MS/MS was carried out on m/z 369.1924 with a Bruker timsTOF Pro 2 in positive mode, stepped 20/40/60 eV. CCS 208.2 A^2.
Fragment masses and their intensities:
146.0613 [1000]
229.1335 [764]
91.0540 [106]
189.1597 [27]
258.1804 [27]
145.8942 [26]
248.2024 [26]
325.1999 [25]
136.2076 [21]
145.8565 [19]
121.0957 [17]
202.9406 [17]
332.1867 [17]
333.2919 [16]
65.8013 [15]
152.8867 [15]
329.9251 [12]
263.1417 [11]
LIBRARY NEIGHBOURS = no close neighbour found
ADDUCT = [M+H]+
CANDIDATE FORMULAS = C19H32Cl2F2 (+0.6 ppm), C20H24N4O3 (+0.8 ppm), C16H29FO8 (+1.3 ppm), C14H29ClN4O5 (+6.7 ppm), C17H28N4O3S (-8.4 ppm); 58 CHNOPSFCl formulas within 10 ppm
FORMULA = C20H24N4O3
SMILES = COc1ccc(CN2CCCCC2c2nnc(C3CCCO3)o2)cc1C#N
